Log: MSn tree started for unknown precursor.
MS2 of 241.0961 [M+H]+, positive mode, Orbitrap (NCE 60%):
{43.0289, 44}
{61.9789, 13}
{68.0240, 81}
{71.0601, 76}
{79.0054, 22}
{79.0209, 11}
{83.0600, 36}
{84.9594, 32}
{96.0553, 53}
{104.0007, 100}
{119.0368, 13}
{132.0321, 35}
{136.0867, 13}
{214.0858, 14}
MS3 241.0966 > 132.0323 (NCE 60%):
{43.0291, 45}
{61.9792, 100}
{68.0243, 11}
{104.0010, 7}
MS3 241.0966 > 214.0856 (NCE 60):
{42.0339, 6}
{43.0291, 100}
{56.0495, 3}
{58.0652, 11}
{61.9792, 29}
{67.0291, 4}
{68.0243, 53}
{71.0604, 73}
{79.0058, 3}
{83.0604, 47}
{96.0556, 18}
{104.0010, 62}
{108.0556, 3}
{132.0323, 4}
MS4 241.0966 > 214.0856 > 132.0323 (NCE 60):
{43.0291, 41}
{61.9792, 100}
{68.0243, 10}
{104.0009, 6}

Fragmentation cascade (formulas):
C9H14ClN6+ -(CHN)-> C8H13ClN5+
FORMULA: C9H13ClN6
SMILES: CCNc1nc(Cl)nc(NC(C)(C)C#N)n1
NAME: Cyanazine
